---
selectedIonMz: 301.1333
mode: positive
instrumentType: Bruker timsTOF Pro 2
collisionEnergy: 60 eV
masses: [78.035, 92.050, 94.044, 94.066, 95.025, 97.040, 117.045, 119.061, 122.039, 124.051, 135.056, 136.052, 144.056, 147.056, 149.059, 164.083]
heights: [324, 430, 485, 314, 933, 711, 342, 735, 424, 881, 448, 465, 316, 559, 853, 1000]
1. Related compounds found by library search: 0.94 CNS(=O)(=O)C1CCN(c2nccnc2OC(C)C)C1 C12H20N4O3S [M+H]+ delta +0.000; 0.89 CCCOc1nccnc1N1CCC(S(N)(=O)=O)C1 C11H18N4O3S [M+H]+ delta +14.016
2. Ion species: [M+H]+
3. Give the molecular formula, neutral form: C12H20N4O3S
4. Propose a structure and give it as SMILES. CCCOc1nccnc1N1CCC(S(=O)(=O)NC)C1
